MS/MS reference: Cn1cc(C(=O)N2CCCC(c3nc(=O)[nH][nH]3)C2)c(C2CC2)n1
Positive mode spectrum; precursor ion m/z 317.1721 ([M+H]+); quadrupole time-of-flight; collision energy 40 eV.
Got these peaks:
large: 121.0766 149.0716. medium: 80.0502 93.0458 94.0656 108.0451. small: 93.0574 104.0494 105.0456 106.0529.
